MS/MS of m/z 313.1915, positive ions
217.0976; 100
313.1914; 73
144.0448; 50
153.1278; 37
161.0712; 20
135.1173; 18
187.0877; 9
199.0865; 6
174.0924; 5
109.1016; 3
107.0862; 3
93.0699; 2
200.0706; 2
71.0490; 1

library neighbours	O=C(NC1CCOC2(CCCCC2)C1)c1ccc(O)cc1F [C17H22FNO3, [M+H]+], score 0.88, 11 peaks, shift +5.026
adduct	[M+H]+
neutral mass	312.1838
candidate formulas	C11H26ClFN6O (+0.5 ppm), C12H24N8S (-0.8 ppm), C19H24N2O2 (+1.4 ppm), C16H25FN2O3 (-2.2 ppm), C12H21FN8O (+6.4 ppm); 25 CHNOPSFCl formulas within 10 ppm
formula	C19H24N2O2
groups	amide, benzene ring, indole
smiles	O=C(NC1CCOC2(CCCCC2)C1)c1cccc2cc[nH]c12
instrument	Bruker timsTOF Pro 2
collision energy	20 eV
ccs	175.0
